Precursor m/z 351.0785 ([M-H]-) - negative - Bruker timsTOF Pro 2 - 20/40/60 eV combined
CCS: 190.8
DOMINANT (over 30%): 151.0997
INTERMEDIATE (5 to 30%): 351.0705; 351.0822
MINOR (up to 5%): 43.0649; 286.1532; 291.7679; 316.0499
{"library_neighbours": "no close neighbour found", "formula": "C16H18Cl2N4O", "fragments": "151.0997 C7H11N4-", "groups": "amide; benzene ring; piperidine; aryl chloride", "smiles": "C(=O)(CCc1ccc(Cl)cc1Cl)N1CCCC(c2nnc[nH]2)C1", "name": "3-(2,4-dichlorophenyl)-1-[3-(4H-1,2,4-triazol-3-yl)piperidin-1-yl]propan-1-one"}
